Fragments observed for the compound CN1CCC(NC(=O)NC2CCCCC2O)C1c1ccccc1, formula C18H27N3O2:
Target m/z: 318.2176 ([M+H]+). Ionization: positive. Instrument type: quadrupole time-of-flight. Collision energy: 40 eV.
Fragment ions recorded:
# >30%
160.1129 [C11H14N+] 134.0971 [C9H12N+]
# 5-30%
203.1186 [C12H15N2O+] 177.1395 [C11H17N2+] 158.0971 [C11H12N+] 146.0970 [C10H12N+] 129.0705 [C10H9+] 120.0814 [C8H10N+] 117.0707 [C9H9+] 98.0972 [C6H12N+] 81.0710 [C6H9+]
# <5%
131.0862 [C10H11+] 115.0549 [C9H7+] 91.0549 [C7H7+] 79.0551 [C6H7+]
